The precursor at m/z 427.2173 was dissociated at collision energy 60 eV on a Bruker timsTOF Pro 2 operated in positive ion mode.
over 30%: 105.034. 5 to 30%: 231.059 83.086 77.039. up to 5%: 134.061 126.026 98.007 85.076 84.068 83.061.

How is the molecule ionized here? [M+H]+. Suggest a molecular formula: C23H30N4O2S. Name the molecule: N-({4-[(4-cyclohexanecarbonylpiperazin-1-yl)methyl]-1,3-thiazol-2-yl}methyl)benzamide. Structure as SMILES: O=C(NCc1nc(CN2CCN(C(=O)C3CCCCC3)CC2)cs1)c1ccccc1.
